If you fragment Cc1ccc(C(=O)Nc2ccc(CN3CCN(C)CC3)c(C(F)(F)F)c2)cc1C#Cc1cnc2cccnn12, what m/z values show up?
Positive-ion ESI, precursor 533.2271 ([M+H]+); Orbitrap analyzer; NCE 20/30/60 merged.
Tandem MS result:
mass: [533.2283, 433.1282, 260.0815, 250.0973, 232.0869, 231.0790, 205.0761, 204.0808, 178.0651, 154.0650, 101.1070, 99.0914]
int: [4, 3, 100, 3, 29, 16, 12, 2, 2, 3, 31, 2]
